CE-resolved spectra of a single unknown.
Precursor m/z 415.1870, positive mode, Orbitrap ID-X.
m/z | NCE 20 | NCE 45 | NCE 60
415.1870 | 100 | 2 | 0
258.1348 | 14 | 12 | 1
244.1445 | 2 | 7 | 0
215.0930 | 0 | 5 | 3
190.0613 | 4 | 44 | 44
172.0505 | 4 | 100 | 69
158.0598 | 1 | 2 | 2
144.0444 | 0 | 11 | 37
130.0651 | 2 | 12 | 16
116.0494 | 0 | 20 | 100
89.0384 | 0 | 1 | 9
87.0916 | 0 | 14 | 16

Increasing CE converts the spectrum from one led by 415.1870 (C23H23N6O2+) to one led by 116.0494 (C8H6N+).
1. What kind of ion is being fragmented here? [M+H]+
2. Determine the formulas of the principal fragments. 258.1348 C13H16N5O+, 190.0613 C9H8N3O2+, 172.0505 C9H6N3O+, 130.0651 C9H8N+, 116.0494 C8H6N+, 87.0916 C4H11N2+
3. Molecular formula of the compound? C23H22N6O2
4. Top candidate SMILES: O=C(Cc1c[nH]c2ccccc12)N1CCN(C(=O)c2cc(-c3ccncc3)n[nH]2)CC1
5. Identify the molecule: 2-(1H-INDOL-3-YL)-1-{4-[5-(PYRIDIN-4-YL)-1H-PYRAZOLE-3-CARBONYL]PIPERAZIN-1-YL}ETHAN-1-ONE
